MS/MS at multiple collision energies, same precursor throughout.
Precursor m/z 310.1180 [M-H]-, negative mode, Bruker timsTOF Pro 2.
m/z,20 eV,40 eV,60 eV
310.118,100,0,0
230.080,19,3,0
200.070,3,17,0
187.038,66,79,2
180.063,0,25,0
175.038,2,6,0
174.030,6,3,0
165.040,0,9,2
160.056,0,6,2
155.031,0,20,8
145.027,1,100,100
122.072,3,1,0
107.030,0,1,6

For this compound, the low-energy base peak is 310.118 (C15H15F3N3O-) and the high-energy base peak is 145.027 (C7H4F3-).
FRAGMENTS: 230.080 C11H11F3NO-, 200.070 C10H9F3N-, 187.038 C9H6F3O-, 180.063 C10H8F2N-, 155.031 C8H5F2O-, 145.027 C7H4F3-
FORMULA: C15H16F3N3O
SMILES: FC(F)(F)c1ccc(C2CN(Cc3c[nH]cn3)CCO2)cc1
